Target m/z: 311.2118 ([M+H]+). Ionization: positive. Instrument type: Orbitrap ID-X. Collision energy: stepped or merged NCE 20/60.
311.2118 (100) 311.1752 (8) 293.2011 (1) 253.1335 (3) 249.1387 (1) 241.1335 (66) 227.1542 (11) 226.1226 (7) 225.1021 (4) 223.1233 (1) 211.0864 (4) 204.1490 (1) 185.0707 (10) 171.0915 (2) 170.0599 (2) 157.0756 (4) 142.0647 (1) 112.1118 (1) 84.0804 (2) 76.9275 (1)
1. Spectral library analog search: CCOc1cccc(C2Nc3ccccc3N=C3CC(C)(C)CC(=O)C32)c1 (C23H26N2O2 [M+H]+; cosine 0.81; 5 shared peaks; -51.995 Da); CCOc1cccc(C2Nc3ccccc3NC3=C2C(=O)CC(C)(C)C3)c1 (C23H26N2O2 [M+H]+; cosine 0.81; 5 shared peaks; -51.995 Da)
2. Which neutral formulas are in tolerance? C20H26N2O (0.0 ppm), C12H28ClFN6 (-0.9 ppm), C10H24F2N8O (+1.3 ppm), C17H27FN2O2 (-3.7 ppm), C15H26F4N2 (+4.2 ppm); 6 CHNOPSFCl formulas within 5 ppm
3. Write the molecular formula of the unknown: C20H26N2O
4. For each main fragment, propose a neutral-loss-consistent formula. 253.1335 C16H17N2O+, 241.1335 C15H17N2O+, 227.1542 C15H19N2+, 226.1226 C15H16NO+, 225.1021 C14H13N2O+, 211.0864 C13H11N2O+, 185.0707 C11H9N2O+, 157.0756 C10H9N2+
5. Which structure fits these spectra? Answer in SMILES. CCCCCNc1c2c(nc3ccccc13)CC(C)(C)CC2=O
